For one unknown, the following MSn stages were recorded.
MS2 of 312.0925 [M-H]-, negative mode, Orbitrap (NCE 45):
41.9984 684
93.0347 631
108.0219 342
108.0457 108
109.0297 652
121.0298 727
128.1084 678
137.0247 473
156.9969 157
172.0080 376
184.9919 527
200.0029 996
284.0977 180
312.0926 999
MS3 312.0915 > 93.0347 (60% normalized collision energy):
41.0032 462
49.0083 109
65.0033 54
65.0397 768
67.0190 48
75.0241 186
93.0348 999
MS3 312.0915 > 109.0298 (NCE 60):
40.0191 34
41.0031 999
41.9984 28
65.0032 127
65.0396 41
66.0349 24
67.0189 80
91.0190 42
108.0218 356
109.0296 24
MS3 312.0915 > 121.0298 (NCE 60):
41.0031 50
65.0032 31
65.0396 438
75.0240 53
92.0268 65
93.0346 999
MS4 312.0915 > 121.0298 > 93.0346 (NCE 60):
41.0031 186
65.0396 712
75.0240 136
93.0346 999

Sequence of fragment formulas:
C14H18NO5S- -(C8H13NO4S)-> C6H5O-
C14H18NO5S- -(C8H13NO3S)-> C6H5O2-
C14H18NO5S- -(C7H13NO3S)-> C7H5O2- -(CO)-> C6H5O-
1. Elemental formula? C14H19NO5S
2. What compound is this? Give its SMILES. C1Oc2ccc(S(=O)(=O)NC(=O)CC(C)C(C)C)cc2O1
